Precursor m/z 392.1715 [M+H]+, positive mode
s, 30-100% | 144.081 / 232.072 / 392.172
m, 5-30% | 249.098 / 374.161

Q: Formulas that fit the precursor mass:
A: C21H21N5O3 (-0.6 ppm), C17H25F3N3O2P (+1.5 ppm), C15H27Cl2N7O (-3.0 ppm), C14H26FN7OS2 (+4.6 ppm); 49 CHNOPSFCl formulas within 5 ppm
Q: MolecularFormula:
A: C21H21N5O3
Q: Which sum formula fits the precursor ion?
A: C21H22N5O3+
Q: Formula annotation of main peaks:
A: 374.161 C21H20N5O2+, 249.098 C11H13N4O3+, 232.072 C11H10N3O3+, 144.081 C10H10N+
Q: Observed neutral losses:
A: H2O (water) to 374.161
Q: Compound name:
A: N-[2-(1H-INDOL-3-YL)ETHYL]-1,3,7-TRIMETHYL-2,4-DIOXO-1H,2H,3H,4H-PYRIDO[2,3-D]PYRIMIDINE-5-CARBOXAMIDE
Q: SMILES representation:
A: Cc1cc(C(=O)NCCc2c[nH]c3ccccc23)c2c(=O)n(C)c(=O)n(C)c2n1
Q: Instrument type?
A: Orbitrap ID-X
Q: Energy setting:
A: NCE 20%
